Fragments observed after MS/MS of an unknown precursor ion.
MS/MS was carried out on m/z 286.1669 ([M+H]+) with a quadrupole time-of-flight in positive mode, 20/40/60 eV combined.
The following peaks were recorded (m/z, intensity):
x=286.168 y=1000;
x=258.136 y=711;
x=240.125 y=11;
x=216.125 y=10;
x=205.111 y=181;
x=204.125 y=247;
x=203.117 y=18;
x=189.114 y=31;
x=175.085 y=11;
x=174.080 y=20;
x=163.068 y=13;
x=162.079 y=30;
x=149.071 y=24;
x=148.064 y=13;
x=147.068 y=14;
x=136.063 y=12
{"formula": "C15H19N5O", "name": "5-(5-cyclobutyl-1,2,4-oxadiazol-3-yl)-2-cyclopentylpyrimidin-4-amine", "smiles": "Nc1nc(C2CCCC2)ncc1-c1noc(C2CCC2)n1"}
